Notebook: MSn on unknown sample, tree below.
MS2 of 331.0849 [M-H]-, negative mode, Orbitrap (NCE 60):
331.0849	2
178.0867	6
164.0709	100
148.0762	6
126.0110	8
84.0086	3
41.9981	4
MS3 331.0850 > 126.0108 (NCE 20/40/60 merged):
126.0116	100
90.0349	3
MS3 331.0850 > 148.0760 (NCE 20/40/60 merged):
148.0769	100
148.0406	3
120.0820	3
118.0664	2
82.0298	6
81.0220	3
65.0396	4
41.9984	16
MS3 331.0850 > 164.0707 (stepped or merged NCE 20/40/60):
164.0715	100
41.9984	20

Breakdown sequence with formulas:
C17H16ClN2O3- -(C11H11NO3)-> C6H5ClN-
C17H16ClN2O3- -(C8H6ClNO2)-> C9H10NO-
C17H16ClN2O3- -(C8H6ClNO)-> C9H10NO2-
FORMULA	C17H17ClN2O3
SMILES	O=C(CN1C(=O)C2C3CCC(C3)C2C1=O)Nc1cccc(Cl)c1
